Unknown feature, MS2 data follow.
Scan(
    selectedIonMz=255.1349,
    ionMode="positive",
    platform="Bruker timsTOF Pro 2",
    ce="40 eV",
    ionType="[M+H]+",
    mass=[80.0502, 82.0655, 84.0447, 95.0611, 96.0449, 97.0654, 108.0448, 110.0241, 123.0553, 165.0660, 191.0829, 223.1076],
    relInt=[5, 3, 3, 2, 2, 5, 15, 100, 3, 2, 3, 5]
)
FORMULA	C12H18N2O4
SMILES	COCC1CC(OC)CN1C(=O)c1cc(C)on1
